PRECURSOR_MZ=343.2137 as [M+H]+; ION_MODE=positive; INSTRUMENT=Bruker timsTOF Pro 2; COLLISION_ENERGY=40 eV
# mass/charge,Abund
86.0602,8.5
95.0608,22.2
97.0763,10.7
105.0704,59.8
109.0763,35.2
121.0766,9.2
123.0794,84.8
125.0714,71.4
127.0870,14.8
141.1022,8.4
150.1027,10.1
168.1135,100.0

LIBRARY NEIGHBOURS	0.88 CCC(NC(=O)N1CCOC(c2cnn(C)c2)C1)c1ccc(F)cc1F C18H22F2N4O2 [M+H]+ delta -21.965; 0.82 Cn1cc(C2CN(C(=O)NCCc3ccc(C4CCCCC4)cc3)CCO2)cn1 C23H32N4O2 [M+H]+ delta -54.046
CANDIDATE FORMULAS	C13H32Cl2N6 (-0.4 ppm), C19H26N4O2 (+2.5 ppm), C18H31ClN2O2 (-2.9 ppm); 33 CHNOPSFCl formulas within 10 ppm
FORMULA	C19H26N4O2
FRAGMENTS	168.1135 C8H14N3O+; 125.0714 C6H9N2O+; 105.0704 C8H9+
SMILES	c1(C(C)CNC(=O)N2CCOC(c3cnn(C)c3)C2)ccc(C)cc1
NAME	2-(1-methyl-1H-pyrazol-4-yl)-N-[2-(4-methylphenyl)propyl]morpholine-4-carboxamide
